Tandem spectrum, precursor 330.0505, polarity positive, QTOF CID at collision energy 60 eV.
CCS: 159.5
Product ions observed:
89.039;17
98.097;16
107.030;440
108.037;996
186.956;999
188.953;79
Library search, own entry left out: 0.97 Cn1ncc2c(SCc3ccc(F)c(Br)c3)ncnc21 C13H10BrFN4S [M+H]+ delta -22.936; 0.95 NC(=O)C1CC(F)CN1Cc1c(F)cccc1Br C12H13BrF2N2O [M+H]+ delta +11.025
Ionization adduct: [M+H]+
MONOISOTOPIC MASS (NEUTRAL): 329.0427
Write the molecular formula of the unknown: C14H17BrFNO2
MS2 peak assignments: 186.956 C7H5BrF+, 108.037 C7H5F+, 107.030 C7H4F+
2D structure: c1cc(Br)c(CN2C(C)CCCC2C(=O)O)cc1F
Identified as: rac-(2R,6R)-1-[(2-bromo-5-fluorophenyl)methyl]-6-methylpiperidine-2-carboxylic acid
